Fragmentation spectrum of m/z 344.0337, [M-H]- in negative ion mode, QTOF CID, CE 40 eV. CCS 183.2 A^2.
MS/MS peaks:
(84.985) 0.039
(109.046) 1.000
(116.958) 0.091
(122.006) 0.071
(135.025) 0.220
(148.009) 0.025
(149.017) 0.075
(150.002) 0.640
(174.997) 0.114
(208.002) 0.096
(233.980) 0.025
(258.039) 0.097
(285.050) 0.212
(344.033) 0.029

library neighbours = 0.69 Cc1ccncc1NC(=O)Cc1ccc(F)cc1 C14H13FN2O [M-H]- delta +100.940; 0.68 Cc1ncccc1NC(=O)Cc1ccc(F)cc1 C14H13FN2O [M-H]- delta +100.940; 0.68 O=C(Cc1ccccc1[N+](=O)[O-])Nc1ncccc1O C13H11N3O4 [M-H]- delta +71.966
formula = C16H12FN3OS2
precursor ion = C16H11FN3OS2-
fragments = 258.039 C14H9FNOS-, 150.002 C7H4NOS-, 135.025 C8H4FO-, 116.958 C2HN2S2-, 109.046 C7H6F-
smiles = O=C(Cc1ccc(F)cc1)Nc1ccc(Sc2nncs2)cc1
